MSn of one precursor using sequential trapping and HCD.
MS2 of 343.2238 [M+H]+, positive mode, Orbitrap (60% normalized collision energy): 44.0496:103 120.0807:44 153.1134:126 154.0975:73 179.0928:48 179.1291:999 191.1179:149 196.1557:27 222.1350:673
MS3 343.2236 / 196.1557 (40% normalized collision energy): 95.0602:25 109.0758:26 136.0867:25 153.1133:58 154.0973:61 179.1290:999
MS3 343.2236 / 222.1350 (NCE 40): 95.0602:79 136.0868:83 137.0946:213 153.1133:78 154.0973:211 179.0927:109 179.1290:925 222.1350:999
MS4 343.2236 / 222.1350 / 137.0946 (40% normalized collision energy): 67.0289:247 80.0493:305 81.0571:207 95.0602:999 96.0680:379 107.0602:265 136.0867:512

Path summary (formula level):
C18H27N6O+, minus C9H9NO gives C9H18N5+
C18H27N6O+, minus C8H11N gives C10H16N5O+, minus C3H5N2O gives C7H11N3+
1. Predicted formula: C18H26N6O
2. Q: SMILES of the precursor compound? Cc1cc(N(C)C)nc(NCCNC(=O)Nc2ccc(C)c(C)c2)n1
